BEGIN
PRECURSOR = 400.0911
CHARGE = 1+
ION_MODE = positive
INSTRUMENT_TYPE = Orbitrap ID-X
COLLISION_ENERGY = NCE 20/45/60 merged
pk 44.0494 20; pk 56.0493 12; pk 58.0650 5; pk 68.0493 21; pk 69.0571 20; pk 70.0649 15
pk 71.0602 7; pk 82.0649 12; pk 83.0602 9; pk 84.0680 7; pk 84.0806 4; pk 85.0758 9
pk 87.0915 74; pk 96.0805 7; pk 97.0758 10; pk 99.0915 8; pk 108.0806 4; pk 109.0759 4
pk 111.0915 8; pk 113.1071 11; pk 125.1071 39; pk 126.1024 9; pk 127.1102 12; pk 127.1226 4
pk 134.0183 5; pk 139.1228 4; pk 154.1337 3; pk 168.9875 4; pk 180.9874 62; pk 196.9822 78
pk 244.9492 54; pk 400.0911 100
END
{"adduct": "[M+H]+", "formula": "C17H22ClN3O2S2", "smiles": "Cc1sc2ccc(Cl)cc2c1S(=O)(=O)N1CCC(N2CCNCC2)C1"}
